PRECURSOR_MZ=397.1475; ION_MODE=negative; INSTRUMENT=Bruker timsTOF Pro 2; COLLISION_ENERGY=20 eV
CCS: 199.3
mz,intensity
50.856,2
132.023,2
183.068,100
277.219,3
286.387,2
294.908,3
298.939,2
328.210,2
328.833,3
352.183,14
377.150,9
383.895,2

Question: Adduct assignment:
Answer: [M-H]-
Question: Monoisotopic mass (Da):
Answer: 398.1554
Question: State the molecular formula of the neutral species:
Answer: C21H20F2N4O2
Question: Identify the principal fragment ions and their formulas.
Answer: 183.068 C10H7N4-
Question: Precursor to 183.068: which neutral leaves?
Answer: C11H12F2O2
Question: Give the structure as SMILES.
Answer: O=C(Cn1cc(-c2ccccc2)nn1)NC1(c2ccc(F)cc2F)CCOCC1
